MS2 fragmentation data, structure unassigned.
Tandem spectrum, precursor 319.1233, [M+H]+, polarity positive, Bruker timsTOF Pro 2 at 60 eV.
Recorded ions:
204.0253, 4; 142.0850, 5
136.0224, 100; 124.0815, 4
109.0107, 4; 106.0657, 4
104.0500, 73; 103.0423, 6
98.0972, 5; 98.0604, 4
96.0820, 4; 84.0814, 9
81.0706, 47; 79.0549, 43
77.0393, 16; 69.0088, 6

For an [M+H]+ ion, the uncharged species has mass 319.1233 - 1.0073 = 318.1160 Da.
Formula: C15H18N4O2S, +3.1 ppm, RDBE 9 (one of 59 candidates at 10 ppm).
Main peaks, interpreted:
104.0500 C7H6N+, loss of C8H13N3O2S
98.0972 C6H12N+, loss of C9H7N3O2S
84.0814 C5H10N+, loss of C10H9N3O2S; tetrahydropyridinium (piperidine type)
81.0706 C6H9+, loss of C9H10N4O2S
79.0549 C6H7+, loss of C9H12N4O2S
77.0393 C6H5+, loss of C9H14N4O2S; phenyl
69.0088 C2HN2O+, loss of C13H18N2OS
Output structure O=C(Nc1nc(-c2ccccc2)ns1)N1CCC(CO)CC1, formula C15H18N4O2S.
